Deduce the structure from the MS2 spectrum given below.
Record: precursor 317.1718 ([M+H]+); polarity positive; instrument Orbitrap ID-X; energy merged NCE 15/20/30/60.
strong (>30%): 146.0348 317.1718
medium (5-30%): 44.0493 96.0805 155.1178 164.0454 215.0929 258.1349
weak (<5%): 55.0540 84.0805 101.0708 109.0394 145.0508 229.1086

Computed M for [M+H]+: 317.1718 - 1.0073 = 316.1645
Mass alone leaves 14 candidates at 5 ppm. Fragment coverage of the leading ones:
C15H28N2OS2 +0.7 ppm, 37%
C15H20N6O2 -0.8 ppm, 100%
C10H21ClN10 +1.9 ppm, 74%
C10H20F4N6O +3.3 ppm, 36%
No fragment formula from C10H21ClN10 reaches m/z 155.1178, yet C15H20N6O2 explains it as C8H15N2O+.
Taking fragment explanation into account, C15H20N6O2 ranks highest (-0.8 ppm; RDBE 9).
Here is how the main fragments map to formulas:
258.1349 C13H16N5O+, loss of C2H5NO
215.0929 C11H11N4O+, loss of C4H10N2O
155.1178 C8H15N2O+, loss of C7H6N4O
146.0348 C7H4N3O+, loss of C8H17N3O
145.0508 C7H5N4+, loss of C8H16N2O2
96.0805 C6H10N+, loss of C9H11N5O2
84.0805 C5H10N+, loss of C10H11N5O2; tetrahydropyridinium (piperidine type)
55.0540 C4H7+, loss of C11H14N6O2
44.0493 C2H6N+, loss of C13H15N5O2
Substructures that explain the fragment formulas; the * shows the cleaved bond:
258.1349 *CN1CCC(NC(=O)c2cnn3cccnc23)CC1
155.1178 *C1CCN(CC(=O)NC)CC1
146.0348 *C(=O)c1cnn2cccnc12
96.0805 *CN1CCC(*)CC1
We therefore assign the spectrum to CNC(=O)CN1CCC(NC(=O)c2cnn3cccnc23)CC1, a compound of formula C15H20N6O2.
